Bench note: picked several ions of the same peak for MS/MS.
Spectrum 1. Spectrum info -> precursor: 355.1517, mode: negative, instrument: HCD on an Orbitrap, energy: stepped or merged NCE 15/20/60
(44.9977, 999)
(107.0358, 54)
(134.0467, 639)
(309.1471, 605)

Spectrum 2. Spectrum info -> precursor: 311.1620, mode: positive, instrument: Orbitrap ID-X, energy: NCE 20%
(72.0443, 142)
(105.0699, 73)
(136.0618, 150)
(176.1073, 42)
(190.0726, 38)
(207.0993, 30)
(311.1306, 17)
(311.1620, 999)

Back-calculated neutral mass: 310.1535 from 355.1517 as [M+HCOO]-; 310.1547 from 311.1620 as [M+H]+.
Q: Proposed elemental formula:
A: C16H18N6O
Q: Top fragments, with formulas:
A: from the [M+H]+ precursor, 190.0726 C8H8N5O+, 176.1073 C11H14NO+, 136.0618 C5H6N5+, 105.0699 C8H9+, 72.0443 C3H6NO+
Q: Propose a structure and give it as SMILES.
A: CC(NC(=O)CCn1cnc2c(N)ncnc21)c1ccccc1
